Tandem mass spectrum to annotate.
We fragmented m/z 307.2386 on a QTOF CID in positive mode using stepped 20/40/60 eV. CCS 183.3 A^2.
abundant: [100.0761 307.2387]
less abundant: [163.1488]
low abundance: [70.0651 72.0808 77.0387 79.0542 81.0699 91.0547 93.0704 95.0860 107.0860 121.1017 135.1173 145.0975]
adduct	[M+H]+
fragments	163.1488 C12H19+, 100.0761 C5H10NO+, 81.0699 C6H9+
formula	C18H30N2O2
smiles	CC(NC(=O)CN1CCOCC1)C12CC3CC(CC(C3)C1)C2
